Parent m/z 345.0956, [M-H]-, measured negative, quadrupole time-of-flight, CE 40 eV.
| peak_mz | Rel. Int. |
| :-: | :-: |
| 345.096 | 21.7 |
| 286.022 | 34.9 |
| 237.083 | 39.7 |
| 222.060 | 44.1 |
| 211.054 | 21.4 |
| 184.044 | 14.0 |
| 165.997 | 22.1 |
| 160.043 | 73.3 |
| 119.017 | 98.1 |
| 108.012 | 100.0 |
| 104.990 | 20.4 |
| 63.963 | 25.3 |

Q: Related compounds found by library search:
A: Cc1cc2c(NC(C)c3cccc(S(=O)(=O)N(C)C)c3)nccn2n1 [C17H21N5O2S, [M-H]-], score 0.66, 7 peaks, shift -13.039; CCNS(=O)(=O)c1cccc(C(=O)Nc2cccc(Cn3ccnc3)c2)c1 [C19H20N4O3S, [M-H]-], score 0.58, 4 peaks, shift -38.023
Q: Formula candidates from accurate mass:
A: C14H20ClFN4OS (-0.5 ppm), C14H22N2O4S2 (+2.2 ppm), C17H13F3N4O (-3.7 ppm), C16H21Cl2FN2O (+4.0 ppm), C15H23O5PS (+7.2 ppm); 93 CHNOPSFCl formulas within 10 ppm
Q: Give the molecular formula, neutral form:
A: C14H22N2O4S2
Q: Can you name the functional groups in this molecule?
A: sulfonamide; benzene ring
Q: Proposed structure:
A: CC(NS(=O)(=O)CC1CC1)c1cccc(S(=O)(=O)N(C)C)c1
